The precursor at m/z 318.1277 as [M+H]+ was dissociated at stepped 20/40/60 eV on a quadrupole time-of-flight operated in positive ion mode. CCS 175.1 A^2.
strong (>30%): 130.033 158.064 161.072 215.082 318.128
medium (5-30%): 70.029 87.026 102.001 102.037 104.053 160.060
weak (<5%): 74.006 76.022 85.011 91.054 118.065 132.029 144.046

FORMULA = C16H19N3O2S
RDBE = 9
NAME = 8-methyl-3-[3-oxo-3-(thiomorpholin-4-yl)propyl]-3,4-dihydroquinazolin-4-one
SMILES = Cc1cccc2c(=O)n(CCC(=O)N3CCSCC3)cnc12
